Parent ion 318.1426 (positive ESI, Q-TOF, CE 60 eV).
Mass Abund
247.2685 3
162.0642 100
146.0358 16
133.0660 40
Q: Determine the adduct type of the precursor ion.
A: [M+Na]+
Q: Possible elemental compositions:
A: C14H21N3O4 (+0.6 ppm), C11H22FN3O5 (-3.3 ppm), C10H17N9O2 (+9.7 ppm); 19 CHNOPSFCl formulas within 10 ppm
Q: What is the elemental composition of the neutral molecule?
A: C14H21N3O4
Q: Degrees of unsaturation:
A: 6
Q: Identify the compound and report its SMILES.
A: Cc1noc(C2C(C)OCCN2C(=O)COCC2CC2)n1
